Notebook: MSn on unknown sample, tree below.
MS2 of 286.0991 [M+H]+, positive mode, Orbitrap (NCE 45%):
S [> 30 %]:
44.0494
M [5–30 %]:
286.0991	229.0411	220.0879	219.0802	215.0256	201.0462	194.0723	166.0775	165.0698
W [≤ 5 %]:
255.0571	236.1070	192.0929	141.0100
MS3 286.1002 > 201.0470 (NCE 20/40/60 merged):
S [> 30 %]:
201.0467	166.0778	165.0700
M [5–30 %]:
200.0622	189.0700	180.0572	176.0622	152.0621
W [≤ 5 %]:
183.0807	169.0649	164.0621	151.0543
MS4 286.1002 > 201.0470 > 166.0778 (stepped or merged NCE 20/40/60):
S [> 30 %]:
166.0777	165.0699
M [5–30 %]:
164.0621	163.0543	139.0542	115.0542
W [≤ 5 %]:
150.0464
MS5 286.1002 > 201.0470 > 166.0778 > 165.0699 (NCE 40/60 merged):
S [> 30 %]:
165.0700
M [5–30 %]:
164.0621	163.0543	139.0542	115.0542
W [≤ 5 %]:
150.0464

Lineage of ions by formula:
C17H17ClNO+ -(C4H7NO)-> C13H10Cl+ -(Cl)-> C13H10+ -(H)-> C13H9+
Q: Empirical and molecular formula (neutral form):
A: C17H16ClNO
Q: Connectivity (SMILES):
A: CN1CC2c3ccccc3Oc3ccc(Cl)cc3C2C1
Q: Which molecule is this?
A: Asenapine
